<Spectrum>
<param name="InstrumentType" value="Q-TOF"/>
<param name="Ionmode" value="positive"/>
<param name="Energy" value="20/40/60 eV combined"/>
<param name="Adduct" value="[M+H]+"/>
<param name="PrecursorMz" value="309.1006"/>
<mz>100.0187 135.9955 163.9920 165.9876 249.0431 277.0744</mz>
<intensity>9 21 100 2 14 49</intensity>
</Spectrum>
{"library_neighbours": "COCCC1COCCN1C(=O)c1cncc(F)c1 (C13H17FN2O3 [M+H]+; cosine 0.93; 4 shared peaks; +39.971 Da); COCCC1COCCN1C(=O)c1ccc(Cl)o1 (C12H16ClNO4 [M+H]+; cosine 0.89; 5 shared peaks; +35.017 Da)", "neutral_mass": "308.0928", "formula": "C15H17ClN2O3", "neutral_losses": "CH4O (methanol) to 277.0744", "smiles": "COCCC1COCCN1C(=O)c1cc(C#N)ccc1Cl"}
